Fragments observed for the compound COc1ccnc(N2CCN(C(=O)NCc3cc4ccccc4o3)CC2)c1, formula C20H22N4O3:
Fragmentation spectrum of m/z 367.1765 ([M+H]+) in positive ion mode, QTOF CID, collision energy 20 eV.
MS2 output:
194.1299 999
367.1772 276
131.0498 168
220.1089 62
151.0874 37
CCS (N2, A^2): 174.4
